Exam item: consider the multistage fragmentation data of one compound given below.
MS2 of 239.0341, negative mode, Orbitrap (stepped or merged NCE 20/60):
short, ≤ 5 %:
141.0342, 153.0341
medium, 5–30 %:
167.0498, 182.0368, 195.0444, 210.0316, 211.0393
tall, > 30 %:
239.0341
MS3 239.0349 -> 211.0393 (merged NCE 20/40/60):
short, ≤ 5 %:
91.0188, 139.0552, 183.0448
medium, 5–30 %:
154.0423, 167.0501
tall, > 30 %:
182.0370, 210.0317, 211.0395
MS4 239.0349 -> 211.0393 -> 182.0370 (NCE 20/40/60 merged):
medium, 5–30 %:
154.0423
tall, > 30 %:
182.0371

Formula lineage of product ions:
C14H7O4- -(CO)-> C13H7O3- -(CHO)-> C12H6O2-
- What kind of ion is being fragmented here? [M-H]-
- Formula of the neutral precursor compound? C14H8O4
- Identified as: 2,6-Dihydroxyanthraquinone
- Tentative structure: O=C1c2ccc(O)cc2C(=O)c2ccc(O)cc21
